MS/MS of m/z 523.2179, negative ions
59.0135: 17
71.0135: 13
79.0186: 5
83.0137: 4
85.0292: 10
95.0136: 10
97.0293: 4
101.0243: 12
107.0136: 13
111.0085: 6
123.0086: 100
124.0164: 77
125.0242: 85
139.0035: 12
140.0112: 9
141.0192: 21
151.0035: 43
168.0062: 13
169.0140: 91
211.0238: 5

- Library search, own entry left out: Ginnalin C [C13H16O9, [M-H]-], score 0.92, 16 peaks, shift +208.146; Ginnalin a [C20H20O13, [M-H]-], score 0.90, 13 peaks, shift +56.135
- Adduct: [M-H]-
- Which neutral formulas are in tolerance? C31H29F5N2 (+0.2 ppm), C26H36O11 (-1.1 ppm), C16H38Cl2N8O7 (+2.1 ppm), C28H31ClF2N6 (-2.9 ppm); 178 CHNOPSFCl formulas within 5 ppm
- What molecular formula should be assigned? C26H36O11
- Formula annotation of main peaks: 169.0140 C7H5O5-; 151.0035 C7H3O4-; 141.0192 C6H5O4-; 125.0242 C6H5O3-; 124.0164 C6H4O3-; 123.0086 C6H3O3-; 107.0136 C6H3O2-; 59.0135 C2H3O2-
- Any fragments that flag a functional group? 169.0140 = gallate; 59.0135 = acetate or sugar cross-ring ion
- Any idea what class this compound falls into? Lipids and lipid-like molecules > Fatty Acyls > Fatty acyl glycosides
- Elucidated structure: CC1=CC(=O)CC(C)(C)C1CCC(C)OC1OC(COC(=O)c2cc(O)c(O)c(O)c2)C(O)C(O)C1O
- Instrument: Orbitrap ID-X
- Collision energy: NCE 60
